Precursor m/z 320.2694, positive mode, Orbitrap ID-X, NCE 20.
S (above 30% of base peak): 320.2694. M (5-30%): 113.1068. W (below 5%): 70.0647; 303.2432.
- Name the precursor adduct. [M+H]+
- Monoisotopic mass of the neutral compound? 319.2624
- Formula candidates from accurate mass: C19H33N3O (-0.7 ppm), C12H30FN9 (+4.1 ppm), C16H34FN3O2 (-4.3 ppm)
- From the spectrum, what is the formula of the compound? C19H33N3O
- Peak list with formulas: 113.1068 C6H13N2+
- Elucidated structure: CN(CC12CC3CC(CC(C3)C1)C2)C(=O)CN1CCC(N)CC1
